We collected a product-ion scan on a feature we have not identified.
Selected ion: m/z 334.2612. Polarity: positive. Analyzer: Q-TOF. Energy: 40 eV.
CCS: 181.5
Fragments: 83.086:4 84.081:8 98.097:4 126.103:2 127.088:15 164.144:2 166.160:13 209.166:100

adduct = [M+H]+
formula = C18H31N5O
smiles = CN(CCn1cccn1)C(=O)NC1CCN(CC2CCCC2)CC1
